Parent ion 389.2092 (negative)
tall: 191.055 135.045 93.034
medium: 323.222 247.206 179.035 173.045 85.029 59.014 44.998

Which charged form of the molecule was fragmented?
[M+Cl]-
Exact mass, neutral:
354.2406
What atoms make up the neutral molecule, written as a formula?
C20H34O5
Structurally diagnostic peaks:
59.014 = acetate or sugar cross-ring ion
Class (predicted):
Prenol lipids / Diterpenoids
Top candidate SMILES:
CC1CCC2(CO)C(C(=O)O)=CCCC2C1(C)CCC(CO)CCO
Instrument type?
Orbitrap ID-X
Energy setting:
NCE 60%
